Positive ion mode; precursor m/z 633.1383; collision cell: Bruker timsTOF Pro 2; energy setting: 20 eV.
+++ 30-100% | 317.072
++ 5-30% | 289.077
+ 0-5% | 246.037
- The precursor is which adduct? [2M+H]+
- Determine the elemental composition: C13H17ClN2O3S
- Main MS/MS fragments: 289.077 C12H18ClN2O2S+
- Which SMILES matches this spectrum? Cc1cccc(Cl)c1S(=O)(=O)N1CCCNC(=O)C1C
- Give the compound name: 4-(2-chloro-6-methylbenzenesulfonyl)-3-methyl-1,4-diazepan-2-one
